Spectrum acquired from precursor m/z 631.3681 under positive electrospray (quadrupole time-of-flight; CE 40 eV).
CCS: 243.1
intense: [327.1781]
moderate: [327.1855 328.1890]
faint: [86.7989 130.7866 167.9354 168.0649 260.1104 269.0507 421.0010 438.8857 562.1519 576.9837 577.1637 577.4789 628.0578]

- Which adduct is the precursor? [2M+Na]+
- Neutral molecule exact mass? 304.1899
- what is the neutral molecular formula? C16H24N4O2
